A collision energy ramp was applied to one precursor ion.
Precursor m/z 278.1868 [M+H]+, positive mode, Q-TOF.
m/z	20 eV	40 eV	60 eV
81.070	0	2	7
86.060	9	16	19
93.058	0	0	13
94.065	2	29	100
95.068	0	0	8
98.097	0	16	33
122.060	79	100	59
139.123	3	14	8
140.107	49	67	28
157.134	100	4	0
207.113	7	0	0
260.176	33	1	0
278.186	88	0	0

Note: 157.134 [C8H17N2O+] is the top peak at low CE, replaced by 94.065 [C6H8N+] once the energy is high.
Which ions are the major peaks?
260.176 C15H22N3O+; 157.134 C8H17N2O+; 140.107 C8H14NO+; 139.123 C8H15N2+; 122.060 C7H8NO+; 98.097 C6H12N+; 94.065 C6H8N+; 93.058 C6H7N+
Provide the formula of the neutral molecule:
C15H23N3O2
What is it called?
1-{4-[(3-hydroxy-6-methylpyridin-2-yl)methyl]-3,3-dimethylpiperazin-1-yl}ethan-1-one
What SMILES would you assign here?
O=C(C)N1CCN(Cc2nc(C)ccc2O)C(C)(C)C1
